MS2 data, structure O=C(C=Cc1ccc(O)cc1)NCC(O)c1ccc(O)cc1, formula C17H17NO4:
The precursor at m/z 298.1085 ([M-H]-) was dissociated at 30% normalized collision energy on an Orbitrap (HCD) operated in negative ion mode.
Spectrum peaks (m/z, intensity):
119.0499 / 60 <C8H7O->
145.0292 / 87 <C9H5O2->
160.0399 / 22 <C9H6NO2->
280.0963 / 100 <C17H14NO3->
